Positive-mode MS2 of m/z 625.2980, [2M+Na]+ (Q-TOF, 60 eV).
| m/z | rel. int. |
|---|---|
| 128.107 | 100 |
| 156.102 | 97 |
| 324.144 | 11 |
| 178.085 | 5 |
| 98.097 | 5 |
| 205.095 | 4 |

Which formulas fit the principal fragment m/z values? 324.144 C15H19N5NaO2+, 156.102 C8H14NO2+, 128.107 C7H14NO+. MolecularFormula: C15H19N5O2. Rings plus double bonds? 9. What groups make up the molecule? ester, methoxy, tertiary amine, benzene ring, piperidine. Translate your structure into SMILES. COC(=O)C1CCCCN1Cc1nnnn1-c1ccccc1.
